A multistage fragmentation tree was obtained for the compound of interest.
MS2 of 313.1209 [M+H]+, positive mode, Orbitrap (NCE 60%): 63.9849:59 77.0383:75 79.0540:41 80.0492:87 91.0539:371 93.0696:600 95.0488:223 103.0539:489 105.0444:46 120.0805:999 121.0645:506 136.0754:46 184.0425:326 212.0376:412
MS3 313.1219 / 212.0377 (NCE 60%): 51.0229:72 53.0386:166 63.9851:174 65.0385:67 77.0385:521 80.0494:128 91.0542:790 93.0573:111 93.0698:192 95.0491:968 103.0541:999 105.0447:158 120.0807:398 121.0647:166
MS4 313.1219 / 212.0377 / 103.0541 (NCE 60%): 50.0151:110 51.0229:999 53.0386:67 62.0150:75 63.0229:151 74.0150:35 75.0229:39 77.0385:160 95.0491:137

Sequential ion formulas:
C14H21N2O4S+, minus C5H11NO gives C9H10NO3S+, minus CH3NO3S gives C8H7+
1. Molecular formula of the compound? C14H20N2O4S
2. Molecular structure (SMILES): O=S(N)(=O)c1cc(C)c(C)c(C(=O)NCC2CCCO2)c1
